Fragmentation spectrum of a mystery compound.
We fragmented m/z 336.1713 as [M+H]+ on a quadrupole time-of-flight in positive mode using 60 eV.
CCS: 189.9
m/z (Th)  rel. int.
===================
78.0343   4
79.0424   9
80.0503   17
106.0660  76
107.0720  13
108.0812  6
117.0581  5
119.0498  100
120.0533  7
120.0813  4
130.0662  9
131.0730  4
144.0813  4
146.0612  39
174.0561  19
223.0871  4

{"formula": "C20H21N3O2", "groups": "amide, methoxy, benzene ring, pyridine, indole", "smiles": "COc1ccc2cc(C(=O)N(C3CC3)C(C)c3cccnc3)[nH]c2c1", "name": "N-cyclopropyl-6-methoxy-N-[1-(pyridin-3-yl)ethyl]-1H-indole-2-carboxamide"}
